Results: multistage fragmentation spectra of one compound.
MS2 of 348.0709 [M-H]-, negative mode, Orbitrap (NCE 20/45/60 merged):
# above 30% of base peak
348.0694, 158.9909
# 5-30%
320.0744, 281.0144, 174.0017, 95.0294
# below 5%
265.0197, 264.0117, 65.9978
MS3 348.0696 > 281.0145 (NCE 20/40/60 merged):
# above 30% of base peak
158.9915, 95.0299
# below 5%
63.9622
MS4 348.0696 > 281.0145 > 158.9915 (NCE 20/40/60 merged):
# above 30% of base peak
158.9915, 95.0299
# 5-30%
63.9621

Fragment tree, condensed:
C17H15FNO4S- -(C2H8FO)-> C15H7NO3S-
- MolecularFormula: C17H16FNO4S
- Any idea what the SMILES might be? c1cc2c(cc1NS(=O)(=O)c1ccc(F)cc1)OC1(CCCC1)O2
